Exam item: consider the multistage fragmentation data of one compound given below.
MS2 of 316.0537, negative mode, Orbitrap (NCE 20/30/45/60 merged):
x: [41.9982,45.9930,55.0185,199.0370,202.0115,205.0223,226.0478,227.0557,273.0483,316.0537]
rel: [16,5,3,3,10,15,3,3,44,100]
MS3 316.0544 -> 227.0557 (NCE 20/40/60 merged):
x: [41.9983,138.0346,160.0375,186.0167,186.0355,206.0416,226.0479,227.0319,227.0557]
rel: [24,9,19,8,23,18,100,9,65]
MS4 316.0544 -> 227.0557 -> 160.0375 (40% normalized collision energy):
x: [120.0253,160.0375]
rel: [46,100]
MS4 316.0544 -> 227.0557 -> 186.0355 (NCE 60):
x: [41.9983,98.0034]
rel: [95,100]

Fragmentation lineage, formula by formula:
C12H9F3N3O4- -(CHN2O3)-> C11H8F3NO- -(C4H3O)-> C7H5F3N-
C12H9F3N3O4- -(CHN2O3)-> C11H8F3NO- -(F2H3)-> C11H5FNO-
adduct	[M-H]-
formula	C12H10F3N3O4
name	nilutamide
smiles	CC1(C)NC(=O)N(c2ccc([N+](=O)[O-])c(C(F)(F)F)c2)C1=O
